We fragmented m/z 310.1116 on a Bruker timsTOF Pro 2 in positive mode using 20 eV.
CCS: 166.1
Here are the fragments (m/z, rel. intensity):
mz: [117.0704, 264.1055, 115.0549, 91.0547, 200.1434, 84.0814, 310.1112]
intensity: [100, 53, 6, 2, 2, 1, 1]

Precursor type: [M+H]+. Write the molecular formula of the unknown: C15H19NO4S. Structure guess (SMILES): CC1CCC(C(=O)O)N1S(=O)(=O)C1CC1c1ccccc1.
